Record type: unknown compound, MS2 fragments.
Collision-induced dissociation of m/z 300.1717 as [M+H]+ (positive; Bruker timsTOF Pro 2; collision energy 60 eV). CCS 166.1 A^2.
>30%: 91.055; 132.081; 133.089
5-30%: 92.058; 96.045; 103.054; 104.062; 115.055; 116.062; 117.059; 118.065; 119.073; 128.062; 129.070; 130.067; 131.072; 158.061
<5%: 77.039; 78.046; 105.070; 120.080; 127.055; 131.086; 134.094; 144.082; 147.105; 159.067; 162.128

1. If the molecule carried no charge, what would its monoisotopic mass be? 299.1634
2. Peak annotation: 133.089 C9H11N+, 132.081 C9H10N+, 116.062 C9H8+, 104.062 C8H8+, 91.055 C7H7+
3. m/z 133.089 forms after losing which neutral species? C8H11N2O2
4. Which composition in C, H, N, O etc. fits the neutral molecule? C17H21N3O2
5. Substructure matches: urea; benzene ring
6. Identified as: 3-methyl-1-[(3-methyl-1,2-oxazol-5-yl)methyl]-3-[(1-phenylcyclopropyl)methyl]urea
7. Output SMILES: Cc1cc(CNC(=O)N(C)CC2(c3ccccc3)CC2)on1
